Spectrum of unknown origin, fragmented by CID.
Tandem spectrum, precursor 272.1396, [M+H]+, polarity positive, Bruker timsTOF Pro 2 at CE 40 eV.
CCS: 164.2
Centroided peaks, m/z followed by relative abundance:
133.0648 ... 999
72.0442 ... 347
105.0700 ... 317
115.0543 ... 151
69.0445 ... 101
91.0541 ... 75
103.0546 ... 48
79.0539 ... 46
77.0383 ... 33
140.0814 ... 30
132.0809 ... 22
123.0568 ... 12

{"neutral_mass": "271.1321", "precursor_ion": "C15H18N3O2+", "formula": "C15H17N3O2", "smiles": "O=C(CCn1ccnc1)NC1c2ccccc2CC1O"}
